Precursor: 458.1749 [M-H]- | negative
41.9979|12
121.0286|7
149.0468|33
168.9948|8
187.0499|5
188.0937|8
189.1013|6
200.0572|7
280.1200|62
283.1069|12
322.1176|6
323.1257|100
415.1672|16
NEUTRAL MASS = 459.1828
FORMULA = C23H29N3O5S
SMILES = CC(C)CCOc1ccc(S(=O)(=O)Nc2ccc(C(=O)N3CCCC3)cc2)cc1C(N)=O
INSTRUMENT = Orbitrap ID-X
COLLISION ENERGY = NCE 45
